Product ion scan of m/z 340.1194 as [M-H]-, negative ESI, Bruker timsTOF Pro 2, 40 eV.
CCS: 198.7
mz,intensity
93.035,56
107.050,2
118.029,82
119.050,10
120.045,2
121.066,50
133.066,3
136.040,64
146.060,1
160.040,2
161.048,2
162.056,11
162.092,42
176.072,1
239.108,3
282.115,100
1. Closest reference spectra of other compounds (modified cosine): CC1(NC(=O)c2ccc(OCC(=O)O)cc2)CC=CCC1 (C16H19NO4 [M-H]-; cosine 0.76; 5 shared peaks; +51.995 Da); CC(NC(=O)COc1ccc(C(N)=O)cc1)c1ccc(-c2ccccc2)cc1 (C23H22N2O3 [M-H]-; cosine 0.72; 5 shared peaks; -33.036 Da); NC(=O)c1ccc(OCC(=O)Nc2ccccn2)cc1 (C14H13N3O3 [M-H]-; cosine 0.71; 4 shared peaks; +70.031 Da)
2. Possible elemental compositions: C10H21F2N7S2 (-0.3 ppm), C19H19NO5 (+1.0 ppm), C13H20N5O4P (+4.1 ppm), C11H22Cl2FN7 (-9.1 ppm); 61 CHNOPSFCl formulas within 10 ppm
3. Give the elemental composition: C19H19NO5
4. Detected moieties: carboxylic acid; amide; benzene ring
5. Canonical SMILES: C(Oc1ccc(C(=O)NC2COc3cccc(C)c3C2)cc1)C(=O)O
